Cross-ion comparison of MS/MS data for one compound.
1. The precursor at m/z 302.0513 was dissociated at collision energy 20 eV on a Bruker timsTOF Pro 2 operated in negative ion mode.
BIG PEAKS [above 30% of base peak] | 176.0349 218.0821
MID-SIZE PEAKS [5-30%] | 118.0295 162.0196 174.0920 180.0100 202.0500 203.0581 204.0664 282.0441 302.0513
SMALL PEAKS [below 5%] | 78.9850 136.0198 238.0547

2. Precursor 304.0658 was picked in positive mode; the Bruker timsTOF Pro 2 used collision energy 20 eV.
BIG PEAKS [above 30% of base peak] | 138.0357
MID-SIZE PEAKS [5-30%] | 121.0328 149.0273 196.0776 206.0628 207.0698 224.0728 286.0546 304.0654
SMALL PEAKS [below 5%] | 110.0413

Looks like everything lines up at 303.0586 from 302.0513 as [M-H]-, 303.0585 from 304.0658 as [M+H]+ neutral.
FORMULA	C12H14FNO5S
FRAGMENTS	from the [M-H]- precursor, 282.0441 C12H12NO5S-, 204.0664 C11H10NO3-, 180.0100 C8H3FNO3-, 162.0196 C8H4NO3-, 118.0295 C7H4NO-
NAME	4-fluoro-3-(2-methanesulfonyl-2-methylpropanamido)benzoic acid
SMILES	CC(C)(C(=O)Nc1cc(C(=O)O)ccc1F)S(C)(=O)=O
